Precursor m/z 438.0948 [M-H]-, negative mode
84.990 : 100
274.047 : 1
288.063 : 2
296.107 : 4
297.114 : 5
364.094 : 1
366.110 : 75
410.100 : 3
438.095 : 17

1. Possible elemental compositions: C20H21ClF2N3O2P (-1.6 ppm), C24H16F3NO4 (-2.4 ppm), C19H22FN3O4S2 (-3.4 ppm), C25H15ClFN5 (+4.7 ppm); 127 CHNOPSFCl formulas within 5 ppm
2. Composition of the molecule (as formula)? C24H16F3NO4
3. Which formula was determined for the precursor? C24H15F3NO4-
4. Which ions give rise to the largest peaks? 366.110 C22H15F3NO-; 297.114 C21H15NO-; 84.990 CF3O-
5. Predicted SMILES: O=C(O)C(=O)c1cn(Cc2ccccc2)c2ccc(-c3ccc(OC(F)(F)F)cc3)cc12
6. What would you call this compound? Tiplaxtinin
7. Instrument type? Orbitrap ID-X, MSn scans merged into one pseudo-MS2
8. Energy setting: stepped or merged NCE 20/30/40/60
